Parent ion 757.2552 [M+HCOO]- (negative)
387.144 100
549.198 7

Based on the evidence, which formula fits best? C33H44O17
The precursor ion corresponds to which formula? C34H45O19-
Note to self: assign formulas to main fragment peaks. 549.198 C27H33O12-; 387.144 C21H23O7-
Which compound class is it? Lignans, neolignans and related compounds > Lignan glycosides
Origin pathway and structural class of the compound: Shikimates and Phenylpropanoids > Lignans
Substructures: alcohol, methoxy, glycoside, benzene ring
Please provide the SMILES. COc1cc(C2OCC3C(c4cc(OC)c(OC5OC(CO)C(O)C(O)C5O)c(OC)c4)OCC23)ccc1OC1OC(CO)C(O)C(O)C1O
Chemical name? (+)-Medioresinol Di-O-
Which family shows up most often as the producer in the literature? Araliaceae
Instrument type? Orbitrap ID-X
CE: NCE 20
